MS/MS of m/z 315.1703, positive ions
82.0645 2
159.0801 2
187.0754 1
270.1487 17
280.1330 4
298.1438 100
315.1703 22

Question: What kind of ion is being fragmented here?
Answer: [M+H]+
Question: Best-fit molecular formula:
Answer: C18H22N2O3
Question: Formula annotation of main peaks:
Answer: 298.1438 C18H20NO3+; 280.1330 C18H18NO2+; 270.1487 C17H20NO2+
Question: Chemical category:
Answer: Phenylpropanoids and polyketides / Coumarins and derivatives
Question: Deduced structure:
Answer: C1CN(Cc2cc(=O)oc3c(C)c(C)ccc23)CCC1C(N)=O
Question: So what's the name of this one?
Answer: 1-[(7,8-dimethyl-2-oxochromen-4-yl)methyl]piperidine-4-carboxamide
Question: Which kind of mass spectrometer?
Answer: Orbitrap ID-X
Question: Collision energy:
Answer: 30% (normalized)
